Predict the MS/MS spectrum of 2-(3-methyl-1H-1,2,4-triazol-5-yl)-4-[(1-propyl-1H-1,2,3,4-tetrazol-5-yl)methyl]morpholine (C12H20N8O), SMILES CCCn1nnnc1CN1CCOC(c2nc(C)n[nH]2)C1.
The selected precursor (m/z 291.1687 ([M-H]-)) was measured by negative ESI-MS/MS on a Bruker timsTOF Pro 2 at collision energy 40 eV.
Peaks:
high, over 30%: 83.062 108.057 [C5H6N3-]
mid, 5 to 30%: 122.072 [C6H8N3-]
low, up to 5%: 135.066 [C6H7N4-] 291.168 [C12H19N8O-]
CCS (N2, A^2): 174.5
